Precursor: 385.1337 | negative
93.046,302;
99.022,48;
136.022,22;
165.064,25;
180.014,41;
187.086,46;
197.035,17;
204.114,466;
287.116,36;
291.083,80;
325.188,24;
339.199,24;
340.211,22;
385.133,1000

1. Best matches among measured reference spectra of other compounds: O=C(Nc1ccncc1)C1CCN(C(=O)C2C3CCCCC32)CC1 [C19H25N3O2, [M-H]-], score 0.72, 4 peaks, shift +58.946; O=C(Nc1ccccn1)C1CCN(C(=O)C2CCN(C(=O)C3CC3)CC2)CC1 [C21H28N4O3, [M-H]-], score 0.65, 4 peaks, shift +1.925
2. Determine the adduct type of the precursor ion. [M-H]-
3. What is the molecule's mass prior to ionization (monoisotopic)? 386.1413
4. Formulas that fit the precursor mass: C19H22N4O3S (-0.7 ppm), C16H28F2O4S2 (+3.3 ppm), C11H18F4N8O3 (-7.3 ppm), C16H32ClO4PS (-9.8 ppm); 121 CHNOPSFCl formulas within 10 ppm
5. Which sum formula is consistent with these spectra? C19H22N4O3S
6. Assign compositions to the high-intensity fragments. 291.083 C14H15N2O3S-; 204.114 C11H14N3O-; 93.046 C5H5N2-
7. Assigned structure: Cc1ccc(C(=O)NCC(=O)N2CCC(C(=O)Nc3ccncc3)CC2)s1
8. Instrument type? Bruker timsTOF Pro 2
9. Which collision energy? 20/40/60 eV combined
10. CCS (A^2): 200.3
